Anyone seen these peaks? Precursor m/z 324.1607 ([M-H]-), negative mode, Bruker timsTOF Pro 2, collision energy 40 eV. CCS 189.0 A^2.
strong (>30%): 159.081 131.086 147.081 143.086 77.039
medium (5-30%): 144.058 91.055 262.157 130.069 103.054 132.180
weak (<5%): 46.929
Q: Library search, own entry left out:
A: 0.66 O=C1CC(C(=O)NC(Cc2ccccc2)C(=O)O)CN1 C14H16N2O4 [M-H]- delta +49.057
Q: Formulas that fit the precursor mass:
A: C20H23NO3 (+0.6 ppm), C10H24FN7O2S (-5.1 ppm), C14H25F2NO5 (-6.5 ppm), C14H28ClNO5 (+7.3 ppm); 31 CHNOPSFCl formulas within 10 ppm
Q: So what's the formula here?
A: C20H23NO3
Q: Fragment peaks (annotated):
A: 159.081 C11H11O-, 147.081 C10H11O-, 131.086 C10H11-
Q: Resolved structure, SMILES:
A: O=C(O)c1ccccc1CN1CCC(c2ccccc2)C(CO)C1
